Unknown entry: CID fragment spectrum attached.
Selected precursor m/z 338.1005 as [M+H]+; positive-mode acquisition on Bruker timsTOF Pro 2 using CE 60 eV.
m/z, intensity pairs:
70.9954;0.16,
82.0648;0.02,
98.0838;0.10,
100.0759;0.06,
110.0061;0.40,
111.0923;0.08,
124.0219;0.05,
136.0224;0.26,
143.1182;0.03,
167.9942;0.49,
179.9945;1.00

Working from [M+H]+: M = 338.1005 - 1.0073 = 337.0932 Da.
Formula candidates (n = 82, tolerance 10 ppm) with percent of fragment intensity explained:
C12H20FN3O3S2 +0.6 ppm, 52%
C13H24NO3PS2 -0.9 ppm, 44%
C11H16FN3O8 +3.2 ppm, 66%
C9H18F3N3O5S +3.8 ppm, 72%
C15H19N3O2S2 +4.0 ppm, 89%
best_formula=C15H19N3O2S2 ppm_error=+4.0 rdbe=8
Fragment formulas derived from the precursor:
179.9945 C8H6NS2+, loss of C7H14N2O2
167.9942 C7H6NS2+, loss of C8H14N2O2
143.1182 C7H15N2O+, loss of C8H5NOS2
136.0224 C7H6NS+, loss of C8H14N2O2S
124.0219 C6H6NS+, loss of C9H14N2O2S
111.0923 C6H11N2+, loss of C9H9NO2S2
110.0061 C5H4NS+, loss of C10H16N2O2S
100.0759 C5H10NO+, loss of C10H10N2OS2
98.0838 C5H10N2+, loss of C10H10NO2S2
Suggested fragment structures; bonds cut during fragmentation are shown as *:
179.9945 *Cc1cnc(-c2cccs2)s1
167.9942 *c1cnc(-c2cccs2)s1
100.0759 *CCN(*)CCOC
Annotation: COCCN1CCN(Cc2cnc(-c3cccs3)s2)CC1=O, C15H19N3O2S2
